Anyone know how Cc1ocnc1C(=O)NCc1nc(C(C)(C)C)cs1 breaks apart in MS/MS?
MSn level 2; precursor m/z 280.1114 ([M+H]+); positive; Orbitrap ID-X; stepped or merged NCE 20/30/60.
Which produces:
**+++ (30-100%)** 154.0686 [C8H12NS+], 280.1118 [C13H18N3O2S+]
**++ (5-30%)** 79.0541, 93.0698, 99.0262, 113.0420, 114.0498
**+ (0-5%)** 57.0698 [C4H9+], 91.0541, 95.0491, 108.0808, 121.0887, 127.0577, 139.0452 [C7H9NS+]
